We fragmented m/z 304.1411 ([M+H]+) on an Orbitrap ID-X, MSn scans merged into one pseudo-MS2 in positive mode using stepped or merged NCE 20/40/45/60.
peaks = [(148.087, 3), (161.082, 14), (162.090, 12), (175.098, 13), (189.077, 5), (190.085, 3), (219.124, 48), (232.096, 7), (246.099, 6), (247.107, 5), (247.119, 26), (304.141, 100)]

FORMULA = C14H17N5O3
FRAGMENTS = 246.099 C11H12N5O2+
RDBE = 9
SMILES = CC(=O)Cn1c(C)c(C)n2c3c(=O)n(C)c(=O)n(C)c3nc12
